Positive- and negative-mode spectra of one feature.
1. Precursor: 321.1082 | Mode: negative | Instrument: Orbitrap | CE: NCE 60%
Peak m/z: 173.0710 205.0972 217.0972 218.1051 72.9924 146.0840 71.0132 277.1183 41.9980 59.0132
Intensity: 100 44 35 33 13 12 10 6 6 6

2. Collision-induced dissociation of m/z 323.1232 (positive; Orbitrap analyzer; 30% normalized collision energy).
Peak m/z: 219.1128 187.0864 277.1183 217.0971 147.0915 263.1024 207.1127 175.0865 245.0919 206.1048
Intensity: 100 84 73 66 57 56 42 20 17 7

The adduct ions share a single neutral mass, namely 322.1155 from 321.1082 as [M-H]-, 322.1159 from 323.1232 as [M+H]+.
Neutral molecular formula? C15H18N2O6
Product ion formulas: from the [M-H]- precursor, 217.0972 C12H13N2O2-, 205.0972 C11H13N2O2-, 173.0710 C10H9N2O-, 146.0840 C9H10N2-, 72.9924 C2HO3-
What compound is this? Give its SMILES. COC(=O)N1CCCc2cc(NC(=O)COCC(=O)O)ccc21
